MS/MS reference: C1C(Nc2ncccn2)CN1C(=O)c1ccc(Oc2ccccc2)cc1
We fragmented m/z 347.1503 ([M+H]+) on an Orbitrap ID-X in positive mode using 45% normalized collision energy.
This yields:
96.056, 5
97.040, 2
106.040, 3
108.056, 7
134.071, 49
141.070, 6
152.082, 5
197.060, 100
